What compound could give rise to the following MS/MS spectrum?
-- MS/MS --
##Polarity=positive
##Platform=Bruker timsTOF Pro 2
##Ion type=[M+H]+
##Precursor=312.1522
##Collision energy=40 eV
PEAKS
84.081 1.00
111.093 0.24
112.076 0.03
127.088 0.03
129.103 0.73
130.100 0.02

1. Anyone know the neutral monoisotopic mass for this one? 311.1445
2. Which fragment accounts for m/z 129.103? C6H13N2O+
3. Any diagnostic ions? 84.081 = tetrahydropyridinium (piperidine type)
4. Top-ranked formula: C15H19F2N3O2
5. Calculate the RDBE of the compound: 7
6. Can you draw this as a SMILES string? C1CC(C)C(NC(=O)NCCc2cc(F)ccc2F)C(=O)N1
